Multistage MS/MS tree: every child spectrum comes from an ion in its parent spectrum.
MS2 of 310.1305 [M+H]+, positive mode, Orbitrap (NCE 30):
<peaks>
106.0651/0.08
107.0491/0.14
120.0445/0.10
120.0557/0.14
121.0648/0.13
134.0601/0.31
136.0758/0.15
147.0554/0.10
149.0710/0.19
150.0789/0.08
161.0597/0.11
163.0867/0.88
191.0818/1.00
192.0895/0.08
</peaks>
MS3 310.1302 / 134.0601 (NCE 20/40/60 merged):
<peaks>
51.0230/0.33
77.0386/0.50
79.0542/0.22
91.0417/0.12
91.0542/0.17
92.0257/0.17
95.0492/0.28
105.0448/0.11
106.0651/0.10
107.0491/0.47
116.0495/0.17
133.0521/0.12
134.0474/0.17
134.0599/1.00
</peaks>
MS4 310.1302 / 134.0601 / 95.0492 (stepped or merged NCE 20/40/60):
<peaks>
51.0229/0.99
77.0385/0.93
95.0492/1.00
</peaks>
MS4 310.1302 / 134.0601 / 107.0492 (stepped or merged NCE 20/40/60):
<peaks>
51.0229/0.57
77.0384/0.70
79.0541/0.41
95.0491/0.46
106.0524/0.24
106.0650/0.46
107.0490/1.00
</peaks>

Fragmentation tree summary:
C16H16N5O2+, minus C8H8N4O gives C8H8NO+, minus C2HN gives C6H7O+
C16H16N5O2+, minus C8H8N4O gives C8H8NO+, minus CHN gives C7H7O+
{"formula": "C16H15N5O2", "smiles": "COc1ccccc1C=NNC(=O)Cn1nc2ccccc2n1"}
